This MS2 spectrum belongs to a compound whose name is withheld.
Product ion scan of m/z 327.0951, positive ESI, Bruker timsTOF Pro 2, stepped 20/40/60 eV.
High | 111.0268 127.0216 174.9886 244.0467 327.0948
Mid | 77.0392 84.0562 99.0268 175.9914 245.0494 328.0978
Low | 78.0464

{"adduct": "[M+H]+", "formula": "C13H18N4O2S2", "smiles": "Cc1cc(C)c(S(=O)(=O)N2CCCC2c2nncn2C)s1"}
